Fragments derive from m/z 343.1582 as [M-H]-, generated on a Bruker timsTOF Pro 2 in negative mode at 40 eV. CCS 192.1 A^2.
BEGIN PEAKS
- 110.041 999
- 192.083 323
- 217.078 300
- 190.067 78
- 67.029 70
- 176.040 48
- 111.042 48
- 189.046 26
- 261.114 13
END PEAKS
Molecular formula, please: C18H21FN4O2. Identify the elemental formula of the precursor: C18H20FN4O2-. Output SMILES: C(=O)(Nc1ccc(F)cc1C(=O)NCCCn1ccnc1)C1CC1C.
